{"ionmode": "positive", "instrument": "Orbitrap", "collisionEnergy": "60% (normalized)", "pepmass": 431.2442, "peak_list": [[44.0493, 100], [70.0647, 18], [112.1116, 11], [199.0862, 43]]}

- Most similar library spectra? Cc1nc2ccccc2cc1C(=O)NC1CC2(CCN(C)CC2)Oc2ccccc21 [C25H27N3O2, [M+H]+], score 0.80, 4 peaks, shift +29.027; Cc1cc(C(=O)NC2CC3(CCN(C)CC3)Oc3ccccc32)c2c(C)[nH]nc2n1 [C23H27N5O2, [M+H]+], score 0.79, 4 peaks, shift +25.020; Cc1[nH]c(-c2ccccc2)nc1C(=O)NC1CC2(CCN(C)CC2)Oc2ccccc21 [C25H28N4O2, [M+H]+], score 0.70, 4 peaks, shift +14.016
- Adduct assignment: [M+H]+
- Neutral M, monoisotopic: 430.2369
- What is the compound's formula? C26H30N4O2
- Identify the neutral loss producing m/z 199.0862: C14H20N2O
- Propose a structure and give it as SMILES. n1cc(C(=O)NC2CC3(CCN(C)CC3)Oc3ccccc32)c(C)n1-c1ccccc1C
